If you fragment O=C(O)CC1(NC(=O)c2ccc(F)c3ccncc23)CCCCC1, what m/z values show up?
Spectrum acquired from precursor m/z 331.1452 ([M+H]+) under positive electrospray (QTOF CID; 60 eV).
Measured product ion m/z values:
81.0701 (3, C6H9+), 90.0341 (2), 101.0391 (4), 121.0451 (4), 126.0345 (8), 146.0408 (100, C9H5FN+), 148.0562 (19, C9H7FN+), 173.0517 (16, C10H6FN2+), 174.0358 (69, C10H5FNO+), 191.0621 (43, C10H8FN2O+)
